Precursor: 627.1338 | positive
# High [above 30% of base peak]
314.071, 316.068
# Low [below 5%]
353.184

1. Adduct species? [2M+H]+
2. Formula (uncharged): C15H17Cl2NO2
3. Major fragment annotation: 314.071 C15H18Cl2NO2+
4. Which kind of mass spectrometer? Bruker timsTOF Pro 2
5. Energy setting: 20 eV
6. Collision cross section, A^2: 237.1
